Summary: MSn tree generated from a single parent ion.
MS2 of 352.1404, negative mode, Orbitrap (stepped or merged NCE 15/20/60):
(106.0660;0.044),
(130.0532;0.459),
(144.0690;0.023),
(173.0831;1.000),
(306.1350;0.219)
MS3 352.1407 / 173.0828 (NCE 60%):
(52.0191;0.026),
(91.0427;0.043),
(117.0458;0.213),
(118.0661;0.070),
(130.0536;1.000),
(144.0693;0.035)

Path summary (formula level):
C18H18N5O3-, minus C9H9NO3 gives C9H9N4-
adduct: [M+HCOO]-
formula: C17H17N5O
smiles: n1(-c2ccc(NC(=O)Nc3ccccc3C)cc2)cc(C)nn1
name: DDX3-IN-1
